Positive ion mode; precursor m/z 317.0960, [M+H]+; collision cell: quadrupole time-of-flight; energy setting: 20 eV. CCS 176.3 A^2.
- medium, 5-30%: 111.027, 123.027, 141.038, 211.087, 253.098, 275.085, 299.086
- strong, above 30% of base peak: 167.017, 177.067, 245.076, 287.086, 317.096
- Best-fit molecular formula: C16H16N2O3S
- Putative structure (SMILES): CC(=O)Nc1cccc(NC(=O)c2cc3c(s2)CCOC3)c1
